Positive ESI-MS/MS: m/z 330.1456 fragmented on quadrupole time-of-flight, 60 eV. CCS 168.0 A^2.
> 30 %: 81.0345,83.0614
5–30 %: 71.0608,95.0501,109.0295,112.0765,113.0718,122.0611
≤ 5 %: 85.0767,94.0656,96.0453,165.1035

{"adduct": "[M+H]+", "formula": "C17H19N3O4", "smiles": "CC(=O)N1CCN(C(=O)c2ccc(Cn3ccccc3=O)o2)CC1", "name": "1-{[5-(4-acetylpiperazine-1-carbonyl)furan-2-yl]methyl}-1,2-dihydropyridin-2-one"}
